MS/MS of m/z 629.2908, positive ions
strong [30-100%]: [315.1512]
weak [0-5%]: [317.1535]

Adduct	[2M+H]+
Formula	C18H19FN2O2
Instrument	Bruker timsTOF Pro 2
Collision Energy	20 eV
Ccs	230.3
